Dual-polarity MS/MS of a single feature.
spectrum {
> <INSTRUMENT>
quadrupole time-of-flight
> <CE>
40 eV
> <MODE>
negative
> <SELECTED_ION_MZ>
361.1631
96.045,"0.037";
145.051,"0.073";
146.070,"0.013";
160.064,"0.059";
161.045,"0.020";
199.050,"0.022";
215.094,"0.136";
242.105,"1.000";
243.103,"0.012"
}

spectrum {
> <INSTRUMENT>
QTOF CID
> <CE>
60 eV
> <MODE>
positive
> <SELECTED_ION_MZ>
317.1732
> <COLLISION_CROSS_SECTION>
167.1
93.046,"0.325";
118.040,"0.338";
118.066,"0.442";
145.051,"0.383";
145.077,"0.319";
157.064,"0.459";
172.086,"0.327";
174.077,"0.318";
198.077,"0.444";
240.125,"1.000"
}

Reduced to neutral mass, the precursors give 316.1649 from 361.1631 as [M+HCOO]-, 316.1659 from 317.1732 as [M+H]+.
{"formula": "C15H20N6O2", "fragments": "from the [M+H]+ precursor, 240.125 C13H14N5+, 198.077 C10H8N5+, 172.086 C10H10N3+, 145.051 C7H5N4+, 118.040 C6H4N3+", "smiles": "CNC(=O)CC1(O)CCCN(c2cncc(-n3cccn3)n2)C1", "name": "2-{3-hydroxy-1-[6-(1H-pyrazol-1-yl)pyrazin-2-yl]piperidin-3-yl}-N-methylacetamide"}
